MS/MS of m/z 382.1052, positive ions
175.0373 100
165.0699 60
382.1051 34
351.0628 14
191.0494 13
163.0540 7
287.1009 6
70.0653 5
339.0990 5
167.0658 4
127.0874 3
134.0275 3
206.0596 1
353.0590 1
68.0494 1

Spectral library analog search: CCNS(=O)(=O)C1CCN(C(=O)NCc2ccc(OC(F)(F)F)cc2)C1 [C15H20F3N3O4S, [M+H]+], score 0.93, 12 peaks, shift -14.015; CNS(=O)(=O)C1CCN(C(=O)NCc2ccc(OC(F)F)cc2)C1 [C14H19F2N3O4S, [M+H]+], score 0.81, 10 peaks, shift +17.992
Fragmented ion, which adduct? [M+H]+
Exact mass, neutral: 381.0970
Provide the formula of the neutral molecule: C14H18F3N3O4S
Write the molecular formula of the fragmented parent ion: C14H19F3N3O4S+
Main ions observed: 351.0628 C13H14F3N2O4S+, 287.1009 C13H14F3N2O2+, 175.0373 C8H6F3O+, 127.0874 C6H11N2O+, 70.0653 C4H8N+
Number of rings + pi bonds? 6
Suggested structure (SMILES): CNS(=O)(=O)C1CCN(C(=O)NCc2ccc(OC(F)(F)F)cc2)C1
Which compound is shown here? 3-(methylsulfamoyl)-N-{[4-(trifluoromethoxy)phenyl]methyl}pyrrolidine-1-carboxamide
Which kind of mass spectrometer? Bruker timsTOF Pro 2
Which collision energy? 20 eV
Collision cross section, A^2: 183.1
